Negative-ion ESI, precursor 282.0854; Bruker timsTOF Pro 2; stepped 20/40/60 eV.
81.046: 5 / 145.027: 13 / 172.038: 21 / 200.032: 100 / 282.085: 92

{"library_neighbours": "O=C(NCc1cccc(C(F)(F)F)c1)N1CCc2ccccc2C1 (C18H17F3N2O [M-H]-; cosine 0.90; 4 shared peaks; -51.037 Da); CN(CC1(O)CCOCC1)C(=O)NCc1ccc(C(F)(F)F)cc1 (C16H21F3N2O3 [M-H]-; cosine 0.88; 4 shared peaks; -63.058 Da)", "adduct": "[M-H]-", "candidate_formulas": "C13H12F3N3O (-2.0 ppm), C9H18ClN3O5 (-2.9 ppm), C10H13N5O5 (+3.6 ppm), C11H17F3NO2P (-7.9 ppm), C13H15F2N3S (-9.9 ppm); 29 CHNOPSFCl formulas within 10 ppm", "formula": "C13H12F3N3O", "fragments": "172.038 C8H5F3N-, 145.027 C7H4F3-, 81.046 C4H5N2-", "groups": "amide, benzene ring, pyrazole, trifluoromethyl", "smiles": "Cn1nccc1C(=O)NCc1ccc(C(F)(F)F)cc1"}
